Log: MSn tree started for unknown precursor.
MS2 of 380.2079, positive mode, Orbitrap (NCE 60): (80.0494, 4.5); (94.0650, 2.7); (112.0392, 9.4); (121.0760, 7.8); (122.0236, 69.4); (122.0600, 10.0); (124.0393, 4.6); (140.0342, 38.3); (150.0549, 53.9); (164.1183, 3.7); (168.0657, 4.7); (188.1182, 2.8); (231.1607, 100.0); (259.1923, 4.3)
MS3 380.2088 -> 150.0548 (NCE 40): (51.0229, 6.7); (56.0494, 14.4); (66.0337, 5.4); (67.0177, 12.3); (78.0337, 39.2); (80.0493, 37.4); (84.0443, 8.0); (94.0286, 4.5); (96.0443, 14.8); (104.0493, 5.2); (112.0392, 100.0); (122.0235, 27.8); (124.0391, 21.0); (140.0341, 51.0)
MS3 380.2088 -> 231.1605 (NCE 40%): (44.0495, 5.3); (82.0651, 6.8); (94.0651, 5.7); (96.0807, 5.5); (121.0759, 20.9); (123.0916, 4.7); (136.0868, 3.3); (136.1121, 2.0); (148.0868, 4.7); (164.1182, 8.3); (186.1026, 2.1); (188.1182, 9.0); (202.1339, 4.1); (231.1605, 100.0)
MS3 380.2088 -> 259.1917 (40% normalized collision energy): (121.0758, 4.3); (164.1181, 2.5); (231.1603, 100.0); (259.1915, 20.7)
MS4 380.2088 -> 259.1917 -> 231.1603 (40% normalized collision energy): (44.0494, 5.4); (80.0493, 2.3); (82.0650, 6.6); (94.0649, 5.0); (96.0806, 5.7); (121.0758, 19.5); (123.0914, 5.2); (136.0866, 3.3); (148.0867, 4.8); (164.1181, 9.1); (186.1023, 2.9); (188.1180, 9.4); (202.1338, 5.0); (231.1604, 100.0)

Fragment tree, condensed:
C21H26N5O2+ -(C13H18N4)-> C8H8NO2+
C21H26N5O2+ -(C8H7NO2)-> C13H19N4+
Q: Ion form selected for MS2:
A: [M+H]+
Q: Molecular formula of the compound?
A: C21H25N5O2
Q: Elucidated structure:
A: CCOc1ncccc1C(=O)N1CC2CN(c3ccc(C4CC4)nn3)CC2C1
